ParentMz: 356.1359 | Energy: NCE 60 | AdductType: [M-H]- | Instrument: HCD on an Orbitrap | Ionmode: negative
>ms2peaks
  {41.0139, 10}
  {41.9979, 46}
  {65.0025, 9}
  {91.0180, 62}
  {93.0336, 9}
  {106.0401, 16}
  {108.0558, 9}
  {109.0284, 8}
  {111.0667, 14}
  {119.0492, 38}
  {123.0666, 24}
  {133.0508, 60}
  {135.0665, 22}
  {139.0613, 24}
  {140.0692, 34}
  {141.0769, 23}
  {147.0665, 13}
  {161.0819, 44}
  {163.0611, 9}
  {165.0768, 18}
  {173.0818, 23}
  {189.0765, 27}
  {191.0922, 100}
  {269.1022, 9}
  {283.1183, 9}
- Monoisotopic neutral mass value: 357.1437
- Identify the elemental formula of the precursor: C17H18N5O4-
- Write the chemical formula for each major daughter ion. 191.0922 C9H11N4O-; 91.0180 C6H3O-; 41.9979 CNO-
- formula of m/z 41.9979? CNO-
- If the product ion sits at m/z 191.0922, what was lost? C8H7NO3
- Hallmark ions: 41.9979 = cyanate
- What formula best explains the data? C17H19N5O4
- Degree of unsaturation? 11
- What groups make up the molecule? amide, alcohol, benzene ring
- Annotated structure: CC1=C(C(N)=O)C(c2ccc3c(c2)OCO3)n2nc(CCCO)nc2N1
